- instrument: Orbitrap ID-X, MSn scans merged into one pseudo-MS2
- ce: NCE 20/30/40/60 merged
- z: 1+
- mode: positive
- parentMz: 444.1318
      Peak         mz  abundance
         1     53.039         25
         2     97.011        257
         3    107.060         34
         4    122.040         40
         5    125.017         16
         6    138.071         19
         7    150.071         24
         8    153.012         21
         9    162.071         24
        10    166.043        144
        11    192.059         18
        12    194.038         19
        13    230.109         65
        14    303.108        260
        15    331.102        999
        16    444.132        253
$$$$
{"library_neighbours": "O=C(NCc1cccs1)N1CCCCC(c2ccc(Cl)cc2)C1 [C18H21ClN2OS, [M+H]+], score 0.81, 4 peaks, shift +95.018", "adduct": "[M+H]+", "neutral_mass": "443.1250", "formula": "C21H22FN5OS2", "fragments": "331.102 C16H16FN4OS+, 303.108 C15H16FN4S+, 166.043 C7H8N3S+, 122.040 C7H5FN+, 97.011 C5H5S+", "smiles": "O=C(CSc1cc(N2CCN(c3ccccc3F)CC2)ncn1)NCc1cccs1"}
